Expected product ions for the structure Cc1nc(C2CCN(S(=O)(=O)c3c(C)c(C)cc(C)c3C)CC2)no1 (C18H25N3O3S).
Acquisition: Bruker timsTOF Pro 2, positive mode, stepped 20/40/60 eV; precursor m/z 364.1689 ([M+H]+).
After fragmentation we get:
strong (>30%): 133.1018 [C10H13+]
medium (5-30%): 82.0651 [C5H8N+] 91.0546 105.0703 108.0684 [C6H8N2+] 117.0701 [C9H9+] 118.0777 [C9H10+] 124.0875 [C6H10N3+] 166.0979 [C8H12N3O+] 230.0595 [C8H12N3O3S+] 322.1587 [C16H24N3O2S+] 364.1692 [C18H26N3O3S+]
